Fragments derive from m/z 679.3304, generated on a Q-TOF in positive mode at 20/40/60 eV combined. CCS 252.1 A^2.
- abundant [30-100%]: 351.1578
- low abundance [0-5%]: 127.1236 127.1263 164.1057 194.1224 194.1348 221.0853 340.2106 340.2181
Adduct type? [2M+Na]+
Formula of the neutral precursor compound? C18H21FN4O
Precursor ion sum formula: C36H42F2N8NaO2+
Candidate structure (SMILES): Cc1ccc(C(=O)N2CCC(N(C)Cc3ncccn3)C2)cc1F
